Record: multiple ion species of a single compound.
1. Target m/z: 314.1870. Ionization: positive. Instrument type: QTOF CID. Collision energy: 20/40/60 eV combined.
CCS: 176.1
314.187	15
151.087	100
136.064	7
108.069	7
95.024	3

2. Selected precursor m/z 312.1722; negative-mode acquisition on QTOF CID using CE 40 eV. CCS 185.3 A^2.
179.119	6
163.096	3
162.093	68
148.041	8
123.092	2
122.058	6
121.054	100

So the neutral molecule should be 313.1797 from 314.1870 as [M+H]+, 313.1795 from 312.1722 as [M-H]-.
formula	C18H23N3O2
fragments	from the [M-H]- precursor, 162.093 C10H12NO-, 148.041 C8H6NO2-, 121.054 C7H7NO-
name	4-(3-tert-butyl-1H-pyrazole-5-carbonyl)-2,7-dimethyl-3,4-dihydro-2H-1,4-benzoxazine
smiles	Cc1ccc2c(c1)OC(C)CN2C(=O)c1cc(C(C)(C)C)n[nH]1
